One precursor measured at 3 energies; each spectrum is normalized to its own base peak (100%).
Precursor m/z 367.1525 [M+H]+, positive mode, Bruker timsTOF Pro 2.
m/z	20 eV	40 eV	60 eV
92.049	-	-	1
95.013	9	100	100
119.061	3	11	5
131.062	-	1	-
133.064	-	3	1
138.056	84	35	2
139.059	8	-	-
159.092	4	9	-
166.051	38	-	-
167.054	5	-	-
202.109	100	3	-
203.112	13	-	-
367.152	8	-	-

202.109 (C10H12N5+) is most intense at low collision energy but is overtaken by 95.013 (C5H3O2+) at high collision energy.
Interpreted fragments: 202.109 C10H12N5+, 166.051 C8H8NO3+, 138.056 C7H8NO2+, 95.013 C5H3O2+. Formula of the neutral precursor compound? C18H18N6O3. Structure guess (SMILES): CC(NC(=O)c1ccco1)C(=O)Nc1cccc(-c2nnnn2C2CC2)c1.
